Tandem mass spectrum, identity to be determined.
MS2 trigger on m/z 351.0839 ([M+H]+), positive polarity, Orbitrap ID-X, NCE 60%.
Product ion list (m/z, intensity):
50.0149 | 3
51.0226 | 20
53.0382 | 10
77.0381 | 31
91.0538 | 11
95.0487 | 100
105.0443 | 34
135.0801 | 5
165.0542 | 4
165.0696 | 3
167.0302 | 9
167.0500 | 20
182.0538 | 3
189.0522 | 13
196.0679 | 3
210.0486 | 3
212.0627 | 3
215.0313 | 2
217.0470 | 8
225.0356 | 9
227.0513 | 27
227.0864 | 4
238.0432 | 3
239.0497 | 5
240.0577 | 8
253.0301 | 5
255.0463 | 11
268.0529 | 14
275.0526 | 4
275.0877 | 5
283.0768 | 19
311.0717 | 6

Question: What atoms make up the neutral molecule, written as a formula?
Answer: C18H13F3O4
Question: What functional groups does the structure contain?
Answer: methoxy; benzene ring; trifluoromethyl
Question: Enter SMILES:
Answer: COc1cc(C)c2c(=O)c(Oc3ccccc3)c(C(F)(F)F)oc2c1
Question: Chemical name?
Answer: 7-methoxy-5-methyl-3-phenoxy-2-(trifluoromethyl)-4H-chromen-4-one
